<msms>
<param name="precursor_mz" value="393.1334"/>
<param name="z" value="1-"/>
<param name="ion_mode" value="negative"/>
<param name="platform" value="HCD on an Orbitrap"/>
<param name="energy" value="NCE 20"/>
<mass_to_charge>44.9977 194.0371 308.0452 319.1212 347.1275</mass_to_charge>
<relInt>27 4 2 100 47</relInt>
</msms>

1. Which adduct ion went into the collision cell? [M+HCOO]-
2. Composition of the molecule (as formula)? C17H21ClN4O2
3. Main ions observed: 347.1275 C17H20ClN4O2-
4. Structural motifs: amide; methoxy; benzene ring; aryl chloride
5. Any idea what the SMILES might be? COc1cc(-c2cn(CC(=O)NC3CCCCC3)nn2)ccc1Cl
